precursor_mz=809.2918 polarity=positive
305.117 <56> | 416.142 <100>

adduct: [2M+Na]+
formula: C19H24FN3O3S
instrument: Bruker timsTOF Pro 2
collision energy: 60 eV
ccs: 271.0
